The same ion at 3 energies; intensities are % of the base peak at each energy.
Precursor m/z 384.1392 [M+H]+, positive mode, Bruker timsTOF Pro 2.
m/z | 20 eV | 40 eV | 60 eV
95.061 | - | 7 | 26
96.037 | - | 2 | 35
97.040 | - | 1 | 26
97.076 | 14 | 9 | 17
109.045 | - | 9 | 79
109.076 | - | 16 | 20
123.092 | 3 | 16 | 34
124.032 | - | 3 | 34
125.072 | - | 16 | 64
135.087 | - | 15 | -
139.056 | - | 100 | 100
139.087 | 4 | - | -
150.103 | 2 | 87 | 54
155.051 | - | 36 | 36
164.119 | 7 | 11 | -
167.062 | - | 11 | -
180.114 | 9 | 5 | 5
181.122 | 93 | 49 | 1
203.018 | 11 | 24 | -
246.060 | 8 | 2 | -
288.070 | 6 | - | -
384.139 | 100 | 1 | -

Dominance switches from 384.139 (C17H23FN3O4S+) to 139.056 (C8H8FO+) across the collision energy range.
Which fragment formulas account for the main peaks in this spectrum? 203.018 C8H8FO3S+, 139.056 C8H8FO+, 123.092 C7H11N2+, 109.076 C6H9N2+, 109.045 C7H6F+, 97.076 C5H9N2+, 97.040 C4H5N2O+, 96.037 C6H5F+. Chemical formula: C17H22FN3O4S. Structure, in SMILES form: CCn1cc(C2CN(S(=O)(=O)c3ccc(OC)c(F)c3C)CCO2)cn1. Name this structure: 2-(1-ethyl-1H-pyrazol-4-yl)-4-(3-fluoro-4-methoxy-2-methylbenzenesulfonyl)morpholine.
